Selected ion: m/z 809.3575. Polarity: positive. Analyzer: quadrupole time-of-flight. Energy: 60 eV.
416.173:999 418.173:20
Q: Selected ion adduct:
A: [2M+Na]+
Q: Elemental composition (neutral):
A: C18H27N5O3S
